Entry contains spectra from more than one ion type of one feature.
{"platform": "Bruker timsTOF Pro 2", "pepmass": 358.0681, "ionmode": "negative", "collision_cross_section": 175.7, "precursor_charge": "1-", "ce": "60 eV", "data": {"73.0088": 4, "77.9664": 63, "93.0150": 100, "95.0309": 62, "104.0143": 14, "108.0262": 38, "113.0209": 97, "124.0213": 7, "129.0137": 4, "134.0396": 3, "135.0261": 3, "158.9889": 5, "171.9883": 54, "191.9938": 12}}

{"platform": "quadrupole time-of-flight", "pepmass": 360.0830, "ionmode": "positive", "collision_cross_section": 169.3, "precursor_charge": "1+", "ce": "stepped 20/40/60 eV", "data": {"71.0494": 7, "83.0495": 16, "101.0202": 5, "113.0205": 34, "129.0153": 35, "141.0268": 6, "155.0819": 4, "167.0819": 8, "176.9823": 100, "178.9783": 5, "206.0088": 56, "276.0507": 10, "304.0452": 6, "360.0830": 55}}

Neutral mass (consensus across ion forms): 359.0754 from 358.0681 as [M-H]-; 359.0757 from 360.0830 as [M+H]+
{"formula": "C14H15F2N3O4S", "fragments": "from the [M+H]+ precursor, 276.0507 C11H12F2NO3S+; 206.0088 C7H6F2NO2S+; 176.9823 C6H3F2O2S+; 113.0205 C6H3F2+; 83.0495 C5H7O+", "smiles": "Cc1noc(C2OCCC2CNS(=O)(=O)c2ccc(F)cc2F)n1"}
